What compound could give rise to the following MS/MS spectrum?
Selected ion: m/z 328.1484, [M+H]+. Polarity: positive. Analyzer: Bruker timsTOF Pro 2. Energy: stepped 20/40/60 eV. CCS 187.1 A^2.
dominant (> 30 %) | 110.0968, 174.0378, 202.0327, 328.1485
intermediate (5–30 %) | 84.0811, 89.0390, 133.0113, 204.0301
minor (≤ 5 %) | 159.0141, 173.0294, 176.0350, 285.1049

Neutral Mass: 327.1405
Precursor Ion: C18H22N3OS+
Fragments: 285.1049 C16H17N2OS+; 202.0327 C11H8NOS+; 174.0378 C10H8NS+; 173.0294 C10H7NS+; 159.0141 C9H5NS+; 110.0968 C7H12N+; 89.0390 C7H5+; 84.0811 C5H10N+
Formula: C18H21N3OS
Rdbe: 10
Groups: amide, tertiary amine, benzene ring, pyrrolidine, thiazole
Smiles: Cc1nc(-c2ccc(C(=O)N3CC(N4CCCC4)C3)cc2)cs1
